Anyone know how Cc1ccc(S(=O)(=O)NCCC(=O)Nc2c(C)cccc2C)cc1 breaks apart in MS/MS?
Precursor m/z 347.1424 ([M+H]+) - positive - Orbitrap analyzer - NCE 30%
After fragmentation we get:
122.0963|19 [C8H12N+]
139.0212|4 [C7H7OS+]
146.0964|3 [C10H12N+]
155.0160|59 [C7H7O2S+]
184.0427|100 [C8H10NO2S+]
